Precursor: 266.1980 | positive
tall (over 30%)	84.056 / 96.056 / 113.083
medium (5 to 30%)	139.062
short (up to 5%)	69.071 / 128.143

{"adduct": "[M+H]+", "candidate_formulas": "C13H23N5O (+1.7 ppm), C11H28N3O2P (-4.5 ppm), C12H28ClN3O (-5.2 ppm), C12H27NO5 (+6.8 ppm); 5 CHNOPSFCl formulas within 10 ppm", "formula": "C13H23N5O", "precursor_ion": "C13H24N5O+", "fragments": "139.062 C5H7N4O+, 113.083 C4H9N4+, 96.056 C4H6N3+, 84.056 C3H6N3+", "smiles": "N(Cc1ncnn1C)C(=O)NC1CC(C)CC(C)C1", "name": "1-(3,5-dimethylcyclohexyl)-3-[(1-methyl-1H-1,2,4-triazol-5-yl)methyl]urea", "instrument": "Bruker timsTOF Pro 2", "collision_energy": "20/40/60 eV combined", "ccs": "169.8"}
